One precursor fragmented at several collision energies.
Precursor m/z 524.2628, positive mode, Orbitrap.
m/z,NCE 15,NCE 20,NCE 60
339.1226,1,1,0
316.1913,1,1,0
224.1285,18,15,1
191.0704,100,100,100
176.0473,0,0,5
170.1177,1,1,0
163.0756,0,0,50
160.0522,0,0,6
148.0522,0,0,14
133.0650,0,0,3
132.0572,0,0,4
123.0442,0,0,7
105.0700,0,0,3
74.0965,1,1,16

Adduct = [M+H]+
Fragments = 224.1285 C12H18NO3+; 191.0704 C11H11O3+; 163.0756 C10H11O2+; 148.0522 C9H8O2+; 74.0965 C4H12N+
Formula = C30H37NO7
Smiles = CCN(CC)C(=O)CC(C)(C(=O)C=Cc1ccc(OC)c(OC)c1)C(=O)C=Cc1ccc(OC)c(OC)c1
Name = TML-6
